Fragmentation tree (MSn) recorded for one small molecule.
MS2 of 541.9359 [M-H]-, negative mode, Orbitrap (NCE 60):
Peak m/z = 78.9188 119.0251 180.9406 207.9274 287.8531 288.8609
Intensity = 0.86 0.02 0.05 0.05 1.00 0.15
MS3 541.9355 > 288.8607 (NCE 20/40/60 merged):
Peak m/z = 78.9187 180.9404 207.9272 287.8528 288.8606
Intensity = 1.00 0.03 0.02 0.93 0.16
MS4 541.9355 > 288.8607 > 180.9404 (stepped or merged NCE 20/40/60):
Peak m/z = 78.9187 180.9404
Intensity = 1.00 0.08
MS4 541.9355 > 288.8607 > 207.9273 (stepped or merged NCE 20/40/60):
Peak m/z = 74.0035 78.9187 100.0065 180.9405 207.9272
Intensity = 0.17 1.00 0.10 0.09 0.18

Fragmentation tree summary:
C22H14Br2N3O4- -(C15H11NO3)-> C7H3Br2N2O- -(BrH2)-> C7HBrN2O-
Determine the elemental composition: C22H15Br2N3O4. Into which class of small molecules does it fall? Diphenylethers. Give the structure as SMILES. c1ccccc1Oc1ccc(CNC(=O)c2nc(-c3cc(Br)c(O)c(Br)c3)no2)cc1.
